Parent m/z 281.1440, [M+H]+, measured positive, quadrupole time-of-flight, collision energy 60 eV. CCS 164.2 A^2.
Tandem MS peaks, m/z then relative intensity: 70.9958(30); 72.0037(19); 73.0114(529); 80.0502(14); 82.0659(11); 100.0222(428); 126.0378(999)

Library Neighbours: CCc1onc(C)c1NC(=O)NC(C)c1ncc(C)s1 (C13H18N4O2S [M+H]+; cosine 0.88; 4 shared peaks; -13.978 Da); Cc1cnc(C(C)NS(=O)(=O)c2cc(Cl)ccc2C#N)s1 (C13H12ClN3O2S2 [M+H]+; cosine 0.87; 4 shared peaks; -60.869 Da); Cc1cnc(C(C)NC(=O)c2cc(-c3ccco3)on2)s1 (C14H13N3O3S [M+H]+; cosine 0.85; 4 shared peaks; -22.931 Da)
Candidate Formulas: C12H25ClN2OS (-3.2 ppm), C13H20N4OS (+3.4 ppm), C12H22ClFN2O2 (+4.8 ppm), C15H18F2N2O (-7.1 ppm), C17H22ClF (-9.6 ppm); 19 CHNOPSFCl formulas within 10 ppm
Formula: C13H20N4OS
Precursor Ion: C13H21N4OS+
Fragments: 126.0378 C6H8NS+; 100.0222 C4H6NS+
Smiles: Cc1csc(C(C)NCc2nc(C(C)(C)C)no2)n1
Name: [(3-tert-butyl-1,2,4-oxadiazol-5-yl)methyl][1-(4-methyl-1,3-thiazol-2-yl)ethyl]amine
